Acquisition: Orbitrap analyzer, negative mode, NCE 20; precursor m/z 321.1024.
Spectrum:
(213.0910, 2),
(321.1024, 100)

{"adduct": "[M-H]-", "formula": "C14H18N4O3S", "groups": "amide; sulfonamide; benzene ring; pyrazole", "smiles": "Cc1cc(NC(=O)c2ccc(S(=O)(=O)N(C)C)cc2)n(C)n1"}
